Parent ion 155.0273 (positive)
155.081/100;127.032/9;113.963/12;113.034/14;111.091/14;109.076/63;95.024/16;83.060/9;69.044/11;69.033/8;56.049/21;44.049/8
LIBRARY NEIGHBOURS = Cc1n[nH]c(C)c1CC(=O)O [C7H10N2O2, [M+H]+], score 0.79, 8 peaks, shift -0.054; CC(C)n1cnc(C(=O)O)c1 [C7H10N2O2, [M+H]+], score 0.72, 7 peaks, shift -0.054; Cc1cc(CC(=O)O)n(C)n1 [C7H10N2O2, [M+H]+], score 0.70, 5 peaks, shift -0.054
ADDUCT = [M+H-H2O]+
FORMULA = C6H8N2O2S
INSTRUMENT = Orbitrap ID-X
COLLISION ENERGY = NCE 20
